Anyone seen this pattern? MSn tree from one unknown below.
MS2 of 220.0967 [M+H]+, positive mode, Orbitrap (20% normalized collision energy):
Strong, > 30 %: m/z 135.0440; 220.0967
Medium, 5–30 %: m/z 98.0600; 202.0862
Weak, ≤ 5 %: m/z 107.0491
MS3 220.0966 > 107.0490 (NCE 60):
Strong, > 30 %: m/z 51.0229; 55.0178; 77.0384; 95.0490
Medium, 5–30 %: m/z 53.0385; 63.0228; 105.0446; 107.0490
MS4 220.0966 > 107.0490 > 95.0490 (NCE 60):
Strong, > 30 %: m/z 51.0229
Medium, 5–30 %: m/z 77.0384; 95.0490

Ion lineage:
C12H14NO3+ -(C5H7NO2)-> C7H7O+ -(C)-> C6H7O+
Suggest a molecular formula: C12H13NO3. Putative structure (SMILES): O=C(O)c1ccc(CN2CCCC2=O)cc1. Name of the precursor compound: 4-[(2-oxopyrrolidin-1-yl)methyl]benzoic Acid.
